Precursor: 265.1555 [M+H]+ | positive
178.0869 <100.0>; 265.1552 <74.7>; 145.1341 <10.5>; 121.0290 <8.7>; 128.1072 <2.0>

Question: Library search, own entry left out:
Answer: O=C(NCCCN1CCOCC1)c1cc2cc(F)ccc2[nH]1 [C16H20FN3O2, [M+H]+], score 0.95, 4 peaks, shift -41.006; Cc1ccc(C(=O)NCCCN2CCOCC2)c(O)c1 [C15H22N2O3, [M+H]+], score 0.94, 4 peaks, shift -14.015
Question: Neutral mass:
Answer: 264.1474
Question: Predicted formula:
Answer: C14H20N2O3
Question: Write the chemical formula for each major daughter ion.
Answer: 178.0869 C10H12NO2+; 145.1341 C7H17N2O+; 121.0290 C7H5O2+
Question: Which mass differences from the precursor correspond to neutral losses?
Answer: C4H9NO (morpholine) to 178.0869
Question: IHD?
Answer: 6
Question: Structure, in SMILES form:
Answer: O=C(NCCCN1CCOCC1)c1ccccc1O
Question: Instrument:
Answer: Bruker timsTOF Pro 2
Question: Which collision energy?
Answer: 20 eV
Question: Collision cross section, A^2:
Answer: 159.2
